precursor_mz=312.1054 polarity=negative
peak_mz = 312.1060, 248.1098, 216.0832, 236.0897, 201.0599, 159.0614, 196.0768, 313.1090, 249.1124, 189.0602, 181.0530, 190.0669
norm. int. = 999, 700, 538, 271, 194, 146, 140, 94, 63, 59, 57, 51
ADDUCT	[M-H]-
FORMULA	C15H17F2NO4
NAME	2-{1-[2-(2,6-difluorophenyl)cyclopropyl]-N-(2-methoxyethyl)formamido}acetic acid
SMILES	COCCN(CC(=O)O)C(=O)C1CC1c1c(F)cccc1F
INSTRUMENT	Bruker timsTOF Pro 2
COLLISION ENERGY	20 eV
CCS	175.2
